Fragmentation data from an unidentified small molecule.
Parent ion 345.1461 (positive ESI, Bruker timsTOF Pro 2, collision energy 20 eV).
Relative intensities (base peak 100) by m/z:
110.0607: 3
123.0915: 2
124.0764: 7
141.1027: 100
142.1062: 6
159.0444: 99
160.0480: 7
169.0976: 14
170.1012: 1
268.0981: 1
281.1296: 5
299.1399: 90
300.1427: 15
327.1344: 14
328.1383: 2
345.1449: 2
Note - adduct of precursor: [M+H]+. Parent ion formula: C18H21N2O5+. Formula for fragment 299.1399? C17H19N2O3+. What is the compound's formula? C18H20N2O5. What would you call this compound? (2S,5S)-1-(7-methyl-1-benzofuran-3-carbonyl)-5-(methylcarbamoyl)piperidine-2-carboxylic acid. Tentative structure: C(=O)(NC)C1CCC(C(=O)O)N(C(=O)c2coc3c(C)cccc23)C1.
